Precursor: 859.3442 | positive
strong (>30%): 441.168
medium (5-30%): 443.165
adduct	[2M+Na]+
neutral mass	418.1772
formula	C21H27ClN4O3
instrument	Bruker timsTOF Pro 2
collision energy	60 eV
ccs	285.1
